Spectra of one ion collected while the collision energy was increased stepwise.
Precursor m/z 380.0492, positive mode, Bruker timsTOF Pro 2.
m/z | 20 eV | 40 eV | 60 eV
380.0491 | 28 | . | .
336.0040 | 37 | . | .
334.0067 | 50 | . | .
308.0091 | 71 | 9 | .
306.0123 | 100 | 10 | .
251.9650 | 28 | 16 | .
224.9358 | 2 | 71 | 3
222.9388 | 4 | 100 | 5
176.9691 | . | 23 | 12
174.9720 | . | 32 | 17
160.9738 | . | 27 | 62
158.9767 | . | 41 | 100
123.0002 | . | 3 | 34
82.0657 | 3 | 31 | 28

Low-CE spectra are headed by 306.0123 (C12H14Cl2NO2S+); high-CE spectra are headed by 158.9767 (C7H5Cl2+).
1. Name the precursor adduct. [M+H]+
2. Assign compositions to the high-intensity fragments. 334.0067 C13H14Cl2NO3S+; 306.0123 C12H14Cl2NO2S+; 251.9650 C8H8Cl2NO2S+; 222.9388 C7H5Cl2O2S+; 158.9767 C7H5Cl2+; 123.0002 C7H4Cl+; 82.0657 C5H8N+
3. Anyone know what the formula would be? C15H19Cl2NO4S
4. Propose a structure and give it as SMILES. CCOC(=O)C1CCN(S(=O)(=O)c2cc(C)c(Cl)cc2Cl)CC1
